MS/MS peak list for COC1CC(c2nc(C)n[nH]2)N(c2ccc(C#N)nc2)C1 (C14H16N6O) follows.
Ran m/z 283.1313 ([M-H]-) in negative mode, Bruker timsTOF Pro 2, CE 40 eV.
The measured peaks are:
152.0834 6
137.0596 9
122.0722 13
121.0644 4
120.0569 23
118.0412 100
108.0567 4
91.0306 7
